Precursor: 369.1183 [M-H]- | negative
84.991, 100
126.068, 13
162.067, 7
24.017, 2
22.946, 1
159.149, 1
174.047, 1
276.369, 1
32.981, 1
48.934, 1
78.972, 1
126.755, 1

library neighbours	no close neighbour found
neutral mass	370.1253
candidate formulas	C16H17F3N4O3 (+0.8 ppm), C11H20F6N4OS (-1.7 ppm), C9H23ClN10S2 (+5.0 ppm), C13H18N6O7 (+5.1 ppm), C12H21F3N6S2 (+9.3 ppm); 111 CHNOPSFCl formulas within 10 ppm
formula	C16H17F3N4O3
precursor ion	C16H16F3N4O3-
fragments	162.067 C8H8N3O-; 84.991 CF3O-
rdbe	9
smiles	COCc1nc2n(n1)CC(NC(=O)c1ccc(OC(F)(F)F)cc1)CC2
instrument	Bruker timsTOF Pro 2
collision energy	60 eV
ccs	200.8
